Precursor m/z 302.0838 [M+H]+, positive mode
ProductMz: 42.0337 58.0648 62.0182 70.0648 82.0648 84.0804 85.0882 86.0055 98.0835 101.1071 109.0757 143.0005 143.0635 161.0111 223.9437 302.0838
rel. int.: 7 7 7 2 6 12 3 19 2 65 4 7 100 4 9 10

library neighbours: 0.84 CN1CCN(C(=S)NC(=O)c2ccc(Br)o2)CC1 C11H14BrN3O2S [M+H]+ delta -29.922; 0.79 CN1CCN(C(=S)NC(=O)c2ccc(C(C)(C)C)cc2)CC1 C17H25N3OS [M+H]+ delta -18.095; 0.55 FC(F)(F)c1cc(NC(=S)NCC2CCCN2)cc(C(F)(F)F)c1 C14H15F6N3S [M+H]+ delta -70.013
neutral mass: 301.0764
candidate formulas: C11H22Cl2NO2P (0.0 ppm), C11H16ClN5OS (+0.4 ppm), C10H16N5O2PS (+1.0 ppm), C11H15F4NO2S (+1.9 ppm), C9H12FN7O2S (+2.7 ppm); 23 CHNOPSFCl formulas within 5 ppm
formula: C11H16ClN5OS
fragments: 143.0635 C6H11N2S+; 101.1071 C5H13N2+; 86.0055 C3H4NS+; 84.0804 C5H10N+; 58.0648 C3H8N+
rdbe: 6
smiles: CN1CCN(C(=S)NC(=O)c2nn(C)cc2Cl)CC1
instrument: Orbitrap ID-X
collision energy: NCE 20/30/60 merged
